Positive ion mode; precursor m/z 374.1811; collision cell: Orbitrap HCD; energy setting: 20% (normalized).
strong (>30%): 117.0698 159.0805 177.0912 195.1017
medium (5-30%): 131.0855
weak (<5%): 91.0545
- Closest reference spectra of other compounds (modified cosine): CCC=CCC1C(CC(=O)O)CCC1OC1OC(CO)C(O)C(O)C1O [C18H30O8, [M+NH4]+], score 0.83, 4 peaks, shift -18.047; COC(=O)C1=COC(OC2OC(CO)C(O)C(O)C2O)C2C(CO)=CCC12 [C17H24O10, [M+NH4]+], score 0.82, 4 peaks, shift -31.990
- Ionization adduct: [M+NH4]+
- MolecularFormula: C17H24O8
- Loss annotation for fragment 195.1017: C6H13NO5
- Anyone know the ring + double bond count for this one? 6
- Compound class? Lipids and lipid-like molecules > Fatty Acyls > Fatty acyl glycosides
- Which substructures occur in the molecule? carboxylic acid, alcohol, glycoside, benzene ring
- What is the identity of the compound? (3R)-5-phenyl-3-[(2R,3R,4S,5S,6R)-3,4,5-trihydroxy-6-(hydroxymethyl)oxan-2-yl]oxypentanoic acid
- Resolved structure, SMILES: C(C(=O)O)C(CCc1ccccc1)OC1OC(CO)C(O)C(O)C1O
- Most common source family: Lamiaceae
